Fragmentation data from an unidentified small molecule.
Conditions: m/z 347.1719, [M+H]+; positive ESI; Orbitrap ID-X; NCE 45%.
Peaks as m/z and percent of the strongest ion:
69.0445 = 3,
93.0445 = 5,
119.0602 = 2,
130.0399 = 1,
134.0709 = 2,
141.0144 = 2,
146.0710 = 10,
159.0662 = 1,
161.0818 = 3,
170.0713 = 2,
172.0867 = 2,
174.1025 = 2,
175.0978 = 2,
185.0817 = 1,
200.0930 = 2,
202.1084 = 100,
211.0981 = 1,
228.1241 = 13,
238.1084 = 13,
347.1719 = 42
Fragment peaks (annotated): 228.1241 C12H14N5+; 202.1084 C10H12N5+; 146.0710 C8H8N3+; 93.0445 C5H5N2+
For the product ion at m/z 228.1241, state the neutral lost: C6H5N3
So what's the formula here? C18H18N8
From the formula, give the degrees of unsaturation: 14
Structure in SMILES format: Cc1nc(N2CCN(c3cnccc3C#N)CC2)cc(-n2cccn2)n1
Chemical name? 3-{4-[2-methyl-6-(1H-pyrazol-1-yl)pyrimidin-4-yl]piperazin-1-yl}pyridine-4-carbonitrile
